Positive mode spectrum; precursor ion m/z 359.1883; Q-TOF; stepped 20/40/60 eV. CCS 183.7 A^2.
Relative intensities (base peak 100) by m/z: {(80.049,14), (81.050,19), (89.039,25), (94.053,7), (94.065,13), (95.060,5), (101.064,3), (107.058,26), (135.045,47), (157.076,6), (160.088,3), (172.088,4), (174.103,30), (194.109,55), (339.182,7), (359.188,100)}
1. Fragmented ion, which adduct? [M+H]+
2. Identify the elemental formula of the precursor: C19H24FN4O2+
3. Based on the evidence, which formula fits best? C19H23FN4O2
4. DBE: 10
5. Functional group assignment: amide; alcohol; tertiary amine; benzene ring; pyrrolidine; pyrimidine
6. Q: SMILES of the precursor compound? CN(CC1CC(F)CN1Cc1ncccn1)C(=O)c1cccc(CO)c1
